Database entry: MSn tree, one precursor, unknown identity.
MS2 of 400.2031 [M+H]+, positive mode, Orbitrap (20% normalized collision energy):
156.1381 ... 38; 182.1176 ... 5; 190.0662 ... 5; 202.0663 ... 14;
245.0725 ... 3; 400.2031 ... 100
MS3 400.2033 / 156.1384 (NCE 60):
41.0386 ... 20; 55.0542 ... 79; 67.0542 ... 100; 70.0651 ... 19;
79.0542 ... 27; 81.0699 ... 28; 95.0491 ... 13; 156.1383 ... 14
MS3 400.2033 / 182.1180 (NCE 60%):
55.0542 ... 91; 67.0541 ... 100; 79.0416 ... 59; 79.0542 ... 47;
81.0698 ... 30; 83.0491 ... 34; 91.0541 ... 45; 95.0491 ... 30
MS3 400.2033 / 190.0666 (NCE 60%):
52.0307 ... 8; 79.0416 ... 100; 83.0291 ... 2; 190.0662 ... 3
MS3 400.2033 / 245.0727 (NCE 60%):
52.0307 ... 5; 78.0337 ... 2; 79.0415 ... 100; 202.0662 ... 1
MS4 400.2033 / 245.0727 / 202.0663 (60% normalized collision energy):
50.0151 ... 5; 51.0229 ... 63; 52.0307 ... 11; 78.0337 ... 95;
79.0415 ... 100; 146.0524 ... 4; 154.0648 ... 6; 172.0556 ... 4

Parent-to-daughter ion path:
C22H27FN3O3+, minus C13H9FN2O2 gives C9H18NO+
C22H27FN3O3+, minus C12H11FN2O gives C10H16NO2+
C22H27FN3O3+, minus C11H18N2O2 gives C11H9FNO+
C22H27FN3O3+, minus C9H17NO gives C13H10FN2O2+, minus CHNO gives C12H9FNO+
What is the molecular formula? C22H26FN3O3
Which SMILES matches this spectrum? O=C(NCc1ccc(Oc2cccnc2)c(F)c1)N1CCC(C2CCOCC2)C1
